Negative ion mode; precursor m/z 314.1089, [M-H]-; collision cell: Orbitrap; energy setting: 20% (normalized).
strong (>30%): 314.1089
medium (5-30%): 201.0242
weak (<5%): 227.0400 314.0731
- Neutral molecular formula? C15H17N5OS
- Assign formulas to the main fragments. 201.0242 C9H5N4S-
- Assign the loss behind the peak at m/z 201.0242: C6H11NO
- Write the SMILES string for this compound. C1COCCN1CCSc1nnc2c(n1)[nH]c1ccccc12
